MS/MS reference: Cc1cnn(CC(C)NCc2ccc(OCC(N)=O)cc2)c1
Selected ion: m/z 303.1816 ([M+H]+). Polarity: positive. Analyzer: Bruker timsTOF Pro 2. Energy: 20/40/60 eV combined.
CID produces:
strong (>30%): 107.0493 [C7H7O+] 164.0711 [C9H10NO2+]
medium (5-30%): 77.0386 [C6H5+]
weak (<5%): 79.0542 [C6H7+] 105.0701 [C8H9+]
Ion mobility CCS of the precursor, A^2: 176.6
